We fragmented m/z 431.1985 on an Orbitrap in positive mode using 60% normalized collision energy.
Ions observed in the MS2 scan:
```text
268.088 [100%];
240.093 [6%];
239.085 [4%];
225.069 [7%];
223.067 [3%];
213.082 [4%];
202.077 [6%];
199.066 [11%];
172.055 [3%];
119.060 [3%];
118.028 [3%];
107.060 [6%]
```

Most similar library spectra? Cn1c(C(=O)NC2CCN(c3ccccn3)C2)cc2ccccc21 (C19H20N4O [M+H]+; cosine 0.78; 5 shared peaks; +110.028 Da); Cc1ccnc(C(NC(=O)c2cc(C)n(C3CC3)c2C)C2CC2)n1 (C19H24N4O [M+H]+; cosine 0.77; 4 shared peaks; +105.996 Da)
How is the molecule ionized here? [M+H]+
Determine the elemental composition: C24H23FN6O
Moieties: amide; benzene ring; pyridine; piperazine; pyrazole; aryl fluoride
Tentative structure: C(=O)(c1c(C)nn(-c2ccc(F)cc2)c1-n1cccc1)N1CCN(c2ccccn2)CC1
Putative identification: 1-[1-(4-FLUOROPHENYL)-3-METHYL-5-(1H-PYRROL-1-YL)-1H-PYRAZOLE-4-CARBONYL]-4-(PYRIDIN-2-YL)PIPERAZINE
